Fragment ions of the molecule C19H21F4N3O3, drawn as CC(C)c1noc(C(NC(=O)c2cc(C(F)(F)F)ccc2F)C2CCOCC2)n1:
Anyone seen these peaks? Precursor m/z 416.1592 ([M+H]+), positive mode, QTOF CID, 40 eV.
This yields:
79.055 [3%] 97.065 [31%] 109.077 [2%] 163.017 [2%] 191.012 [100%] 208.039 [8%] 274.086 [10%] 304.097 [3%]
